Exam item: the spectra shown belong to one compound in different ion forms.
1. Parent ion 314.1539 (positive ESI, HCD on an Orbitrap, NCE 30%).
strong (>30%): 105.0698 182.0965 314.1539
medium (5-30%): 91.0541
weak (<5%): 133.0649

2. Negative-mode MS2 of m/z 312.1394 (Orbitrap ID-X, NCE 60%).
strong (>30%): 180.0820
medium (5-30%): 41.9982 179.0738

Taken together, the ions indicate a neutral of 313.1466 from 314.1539 as [M+H]+; 313.1467 from 312.1394 as [M-H]-.
Which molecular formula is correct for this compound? C22H19NO. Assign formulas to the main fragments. from the [M+H]+ precursor, 182.0965 C13H12N+; 105.0698 C8H9+; 91.0541 C7H7+. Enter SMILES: c1ccccc1CCC(=O)Nc1ccc2c(c1)Cc1ccccc1-2. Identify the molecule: N-(9H-fluoren-2-yl)-3-phenylpropanamide.
